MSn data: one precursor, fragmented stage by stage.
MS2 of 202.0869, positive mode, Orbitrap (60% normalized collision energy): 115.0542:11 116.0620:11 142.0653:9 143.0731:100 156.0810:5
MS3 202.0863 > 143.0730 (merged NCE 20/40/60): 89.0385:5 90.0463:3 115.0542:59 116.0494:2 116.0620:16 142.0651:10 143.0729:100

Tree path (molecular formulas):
C12H12NO2+ -(C2H3O2)-> C10H9N+
adduct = [M+H]+
formula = C12H11NO2
smiles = O=C(O)CCc1cncc2ccccc12
